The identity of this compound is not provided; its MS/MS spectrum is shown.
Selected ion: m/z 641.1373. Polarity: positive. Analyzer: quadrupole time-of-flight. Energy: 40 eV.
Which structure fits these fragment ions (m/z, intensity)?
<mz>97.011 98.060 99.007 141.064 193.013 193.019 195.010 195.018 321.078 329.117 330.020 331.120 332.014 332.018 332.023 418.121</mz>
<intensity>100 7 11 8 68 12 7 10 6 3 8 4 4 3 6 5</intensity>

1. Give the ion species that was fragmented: [2M+H]+
2. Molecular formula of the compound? C15H16N2O2S2
3. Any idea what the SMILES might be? C(NC(=O)C1CC1C(=O)NCc1ccsc1)c1ccsc1
4. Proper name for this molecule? (1R,2R)-N1,N2-bis[(thiophen-3-yl)methyl]cyclopropane-1,2-dicarboxamide
